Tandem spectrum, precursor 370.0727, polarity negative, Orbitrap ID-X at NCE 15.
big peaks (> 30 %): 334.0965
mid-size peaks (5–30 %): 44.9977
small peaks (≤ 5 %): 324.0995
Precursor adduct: [M+Cl]-. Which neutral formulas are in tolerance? C14H20ClF2N3S (-0.5 ppm), C16H18ClN3O3 (-1.1 ppm), C12H16F3N5OS (+1.6 ppm), C13H21NO7S (-1.7 ppm), C11H18ClF4N3O2 (+2.8 ppm); 33 CHNOPSFCl formulas within 5 ppm. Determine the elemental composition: C16H18ClN3O3. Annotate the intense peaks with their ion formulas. 334.0965 C16H17ClN3O3-; 44.9977 CHO2-.
